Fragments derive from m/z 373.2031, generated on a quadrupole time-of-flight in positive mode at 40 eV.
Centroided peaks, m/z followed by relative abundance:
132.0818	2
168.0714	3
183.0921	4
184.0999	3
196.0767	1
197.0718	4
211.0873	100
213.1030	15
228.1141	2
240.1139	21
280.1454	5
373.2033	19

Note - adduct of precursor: [M+H]+
Neutral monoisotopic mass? 372.1950
Chemical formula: C23H24N4O
Sum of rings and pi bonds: 14
Groups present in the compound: amide, aniline nitrogen, benzene ring, pyridine, pyrrolidine
Output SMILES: CN(c1ccccc1)c1ccc(C(=O)N2CCC(Nc3ccccc3)C2)cn1
